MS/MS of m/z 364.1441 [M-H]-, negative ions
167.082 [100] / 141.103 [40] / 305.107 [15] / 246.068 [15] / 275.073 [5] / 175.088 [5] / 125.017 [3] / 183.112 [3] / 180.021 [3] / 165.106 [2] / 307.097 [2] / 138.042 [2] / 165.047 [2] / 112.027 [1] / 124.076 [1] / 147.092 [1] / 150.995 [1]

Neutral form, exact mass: 365.1506. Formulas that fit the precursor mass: C18H24ClN3O3 (+2.1 ppm), C16H20FN5O4 (+4.0 ppm), C12H25F2NO9 (+4.5 ppm), C13H24FN5O4S (-5.3 ppm), C14H20FN9S (-8.9 ppm); 73 CHNOPSFCl formulas within 10 ppm. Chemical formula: C18H24ClN3O3. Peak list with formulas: 305.107 C16H18ClN2O2-, 175.088 C10H11N2O-, 167.082 C8H11N2O2-, 141.103 C7H13N2O-. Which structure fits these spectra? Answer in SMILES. CNC(=O)C1(NC(=O)CC(NC(C)=O)c2ccc(Cl)cc2)CCCC1. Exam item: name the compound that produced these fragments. 1-[3-(4-chlorophenyl)-3-acetamidopropanamido]-N-methylcyclopentane-1-carboxamide. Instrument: Bruker timsTOF Pro 2. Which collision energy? 40 eV. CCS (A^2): 187.0.
